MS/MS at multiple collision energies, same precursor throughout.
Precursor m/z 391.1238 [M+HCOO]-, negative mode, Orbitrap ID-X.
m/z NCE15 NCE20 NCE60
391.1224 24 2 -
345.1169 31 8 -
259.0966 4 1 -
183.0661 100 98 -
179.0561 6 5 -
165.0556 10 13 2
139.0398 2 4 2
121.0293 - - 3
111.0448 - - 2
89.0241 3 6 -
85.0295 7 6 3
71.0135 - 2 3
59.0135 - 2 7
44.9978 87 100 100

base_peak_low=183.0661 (C9H11O4-); base_peak_high=44.9978 (CHO2-)
Major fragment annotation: 183.0661 C9H11O4-, 165.0556 C9H9O3-, 44.9978 CHO2-. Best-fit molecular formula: C15H22O9. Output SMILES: OCC1=CC(O)C2C=COC(OC3OC(CO)C(O)C(O)C3O)C12. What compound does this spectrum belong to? Aucubin. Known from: Veronica persica, Plantago lanceolata, Eucommia ulmoides, among others.
